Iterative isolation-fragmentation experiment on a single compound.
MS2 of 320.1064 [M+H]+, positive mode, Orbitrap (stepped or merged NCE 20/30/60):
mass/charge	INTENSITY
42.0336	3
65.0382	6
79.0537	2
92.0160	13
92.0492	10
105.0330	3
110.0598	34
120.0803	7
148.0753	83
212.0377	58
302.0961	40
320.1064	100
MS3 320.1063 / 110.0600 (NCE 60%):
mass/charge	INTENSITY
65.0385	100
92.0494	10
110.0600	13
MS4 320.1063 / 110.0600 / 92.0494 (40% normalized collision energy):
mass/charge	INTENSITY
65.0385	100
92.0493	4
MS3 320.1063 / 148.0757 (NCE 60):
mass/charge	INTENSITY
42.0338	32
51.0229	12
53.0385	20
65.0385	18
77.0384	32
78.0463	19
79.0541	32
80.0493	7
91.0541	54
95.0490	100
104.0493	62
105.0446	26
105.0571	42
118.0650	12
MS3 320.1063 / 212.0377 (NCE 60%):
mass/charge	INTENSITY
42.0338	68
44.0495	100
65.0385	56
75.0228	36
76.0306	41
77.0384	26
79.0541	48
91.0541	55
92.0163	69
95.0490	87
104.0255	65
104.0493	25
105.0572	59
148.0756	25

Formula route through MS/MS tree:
C15H18N3O3S+, minus C6H8N2 gives C9H10NO3S+
Formula	C15H17N3O3S
Name	4-(dimethylsulfamoyl)-N-(pyridin-2-ylmethyl)benzamide
Smiles	c1cccc(CNC(=O)c2ccc(S(=O)(=O)N(C)C)cc2)n1
